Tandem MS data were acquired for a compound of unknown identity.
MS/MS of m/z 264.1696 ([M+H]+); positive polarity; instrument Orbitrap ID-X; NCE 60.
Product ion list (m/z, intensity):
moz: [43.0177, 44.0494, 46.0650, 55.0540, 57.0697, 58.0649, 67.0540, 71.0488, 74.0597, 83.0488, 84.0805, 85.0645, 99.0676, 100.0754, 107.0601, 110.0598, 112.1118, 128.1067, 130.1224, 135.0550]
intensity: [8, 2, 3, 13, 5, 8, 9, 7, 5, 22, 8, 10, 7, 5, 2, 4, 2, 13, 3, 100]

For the [M+H]+ case the neutral comes to 264.1696 - 1.0073 = 263.1623 Da.
Mass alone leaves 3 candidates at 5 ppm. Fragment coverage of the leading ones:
C9H22ClN7 -0.8 ppm, 22%
C7H18FN9O +1.9 ppm, 57%
C14H21N3O2 -4.0 ppm, 100%
Fragment-based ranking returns C14H21N3O2; error = -4.0 ppm, RDBE = 6.
So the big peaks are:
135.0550 C7H7N2O+, loss of C7H15NO
128.1067 C7H14NO+, loss of C7H8N2O
85.0645 C5H9O+, loss of C9H13N3O
84.0805 C5H10N+, loss of C9H12N2O2
83.0488 C5H7O+, loss of C9H15N3O
67.0540 C5H7+, loss of C9H15N3O2
58.0649 C3H8N+, loss of C11H14N2O2
55.0540 C4H7+, loss of C10H15N3O2
43.0177 C2H3O+, loss of C12H19N3O
Parts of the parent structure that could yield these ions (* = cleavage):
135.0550 *C(=O)Nc1ccncc1C
128.1067 *N(CC)CC1CCCO1
85.0645 *CC1CCCO1
83.0488 *CC1CCCO1
What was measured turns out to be CCN(CC1CCCO1)C(=O)Nc1ccncc1C, i.e. C14H21N3O2.
Similar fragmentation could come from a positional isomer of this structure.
